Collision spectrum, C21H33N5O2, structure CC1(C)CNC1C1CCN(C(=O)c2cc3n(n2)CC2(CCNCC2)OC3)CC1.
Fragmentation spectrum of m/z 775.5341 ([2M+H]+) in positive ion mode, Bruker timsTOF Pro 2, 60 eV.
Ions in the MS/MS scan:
140.144 : 5; 152.143 : 18; 220.110 : 26; 249.139 : 8; 359.244 : 100;
388.271 : 98
Collision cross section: 290.0
